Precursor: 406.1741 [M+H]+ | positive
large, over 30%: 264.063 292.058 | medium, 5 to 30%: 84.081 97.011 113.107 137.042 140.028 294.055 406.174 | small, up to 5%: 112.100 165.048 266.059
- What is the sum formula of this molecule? C19H27N5OS2
- Assign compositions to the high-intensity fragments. 292.058 C13H14N3OS2+, 264.063 C12H14N3S2+, 165.048 C8H9N2S+, 140.028 C5H6N3S+, 113.107 C6H13N2+, 112.100 C6H12N2+, 97.011 C5H5S+, 84.081 C5H10N+
- Proposed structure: CCN1CCN(C(=O)C(C)Sc2nnc(Cc3cccs3)n2C2CC2)CC1
- Instrument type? Bruker timsTOF Pro 2
- Which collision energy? 20/40/60 eV combined
- Collision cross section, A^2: 189.5
